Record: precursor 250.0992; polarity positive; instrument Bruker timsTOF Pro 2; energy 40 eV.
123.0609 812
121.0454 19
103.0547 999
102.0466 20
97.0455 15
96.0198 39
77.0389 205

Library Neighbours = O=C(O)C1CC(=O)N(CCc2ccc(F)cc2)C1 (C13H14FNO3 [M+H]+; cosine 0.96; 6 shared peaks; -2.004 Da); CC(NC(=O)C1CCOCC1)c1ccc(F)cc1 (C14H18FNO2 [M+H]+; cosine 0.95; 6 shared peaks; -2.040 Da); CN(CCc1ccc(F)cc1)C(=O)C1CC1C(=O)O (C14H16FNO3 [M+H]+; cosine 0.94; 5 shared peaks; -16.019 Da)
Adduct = [M+H]+
Formula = C12H12FN3O2
Fragments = 123.0609 C8H8F+; 103.0547 C8H7+; 96.0198 C3H2N3O+; 77.0389 C6H5+
Diagnostic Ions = 77.0389 = phenyl
Smiles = COC(=O)c1ncn(CCc2ccccc2F)n1
